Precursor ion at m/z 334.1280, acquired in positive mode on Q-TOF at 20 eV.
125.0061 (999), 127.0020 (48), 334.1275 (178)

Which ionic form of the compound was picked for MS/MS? [M+H]+. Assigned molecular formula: C18H20FNO2S. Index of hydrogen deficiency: 9. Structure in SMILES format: Cc1ccsc1C(=O)NCC1(c2cccc(F)c2)CCOCC1. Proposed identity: N-{[4-(3-fluorophenyl)oxan-4-yl]methyl}-3-methylthiophene-2-carboxamide.
